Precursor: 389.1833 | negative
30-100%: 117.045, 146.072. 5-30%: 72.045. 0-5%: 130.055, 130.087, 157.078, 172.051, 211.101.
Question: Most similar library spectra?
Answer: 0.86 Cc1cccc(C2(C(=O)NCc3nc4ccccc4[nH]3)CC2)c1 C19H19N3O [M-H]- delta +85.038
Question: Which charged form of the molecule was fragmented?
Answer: [M+HCOO]-
Question: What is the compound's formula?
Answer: C18H24N4O3
Question: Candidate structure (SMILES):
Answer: O=C(NCc1nc2ccccc2n1C1CC1)NCC1(O)CCOCC1
Question: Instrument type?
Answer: Bruker timsTOF Pro 2
Question: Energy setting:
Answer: 60 eV
Question: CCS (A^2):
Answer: 194.0
